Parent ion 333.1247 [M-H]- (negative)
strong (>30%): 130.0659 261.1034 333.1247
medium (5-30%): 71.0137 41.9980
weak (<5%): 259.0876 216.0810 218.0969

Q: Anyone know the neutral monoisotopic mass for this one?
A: 334.1317
Q: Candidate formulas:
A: C12H20ClFN6O2 (-0.2 ppm), C20H18N2O3 (+0.7 ppm), C18H20F2N2S (+1.3 ppm), C14H19N6O2P (+3.8 ppm); 32 CHNOPSFCl formulas within 5 ppm
Q: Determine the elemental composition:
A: C20H18N2O3
Q: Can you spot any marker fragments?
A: 41.9980 = cyanate
Q: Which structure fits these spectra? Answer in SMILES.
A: Cc1[nH]c2ccccc2c1C1c2ccccc2C(=O)N1CCC(=O)O
Q: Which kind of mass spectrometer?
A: Orbitrap ID-X
Q: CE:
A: merged NCE 20/30/60
